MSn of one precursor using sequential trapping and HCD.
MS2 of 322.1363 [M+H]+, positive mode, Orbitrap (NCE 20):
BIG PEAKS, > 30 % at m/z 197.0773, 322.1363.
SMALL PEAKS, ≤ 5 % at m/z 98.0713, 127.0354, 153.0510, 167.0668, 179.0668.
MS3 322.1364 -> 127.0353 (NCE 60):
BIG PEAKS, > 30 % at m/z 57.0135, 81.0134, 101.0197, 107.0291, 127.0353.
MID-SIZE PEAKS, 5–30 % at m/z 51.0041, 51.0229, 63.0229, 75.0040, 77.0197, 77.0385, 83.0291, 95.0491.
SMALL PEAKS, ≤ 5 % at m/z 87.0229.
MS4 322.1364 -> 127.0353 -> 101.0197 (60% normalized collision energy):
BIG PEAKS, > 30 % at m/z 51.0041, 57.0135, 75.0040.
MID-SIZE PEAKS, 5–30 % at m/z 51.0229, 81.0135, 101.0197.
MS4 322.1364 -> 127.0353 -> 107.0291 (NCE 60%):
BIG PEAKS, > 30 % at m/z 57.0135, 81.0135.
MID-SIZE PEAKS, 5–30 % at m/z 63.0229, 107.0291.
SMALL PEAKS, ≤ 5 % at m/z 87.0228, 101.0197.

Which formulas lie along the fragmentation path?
C16H18F2N3O2+ -(C9H13N3O2)-> C7H5F2+ -(C2H2)-> C5H3F2+
C16H18F2N3O2+ -(C9H13N3O2)-> C7H5F2+ -(FH)-> C7H4F+
FORMULA	C16H17F2N3O2
SMILES	Cn1cc(NC(=O)C2(c3ccc(F)cc3F)CCOCC2)cn1
NAME	4-(2,4-difluorophenyl)-N-(1-methyl-1H-pyrazol-4-yl)oxane-4-carboxamide
